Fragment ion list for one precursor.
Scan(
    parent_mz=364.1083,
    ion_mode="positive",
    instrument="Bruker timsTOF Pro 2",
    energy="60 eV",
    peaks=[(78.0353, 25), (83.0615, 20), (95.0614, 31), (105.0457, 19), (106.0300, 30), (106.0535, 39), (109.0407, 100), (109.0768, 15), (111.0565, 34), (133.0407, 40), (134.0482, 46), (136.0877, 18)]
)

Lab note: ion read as [M+H]+, so M = 364.1083 - 1.0073 = 363.1010 Da.
Mass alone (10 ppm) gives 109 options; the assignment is C15H17N5O4S, error +2.5 ppm, RDBE 10.
Assigned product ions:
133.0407 C7H5N2O+, loss of C8H13N3O3S
111.0565 C5H7N2O+, loss of C10H11N3O3S
109.0407 C5H5N2O+, loss of C10H13N3O3S
106.0535 C6H6N2+, loss of C9H12N3O4S
95.0614 C5H7N2+, loss of C10H11N3O4S
Confirmed: Cc1noc2ncc(S(=O)(=O)NC3CCOC3c3cnn(C)c3)cc12 (C15H17N5O4S).
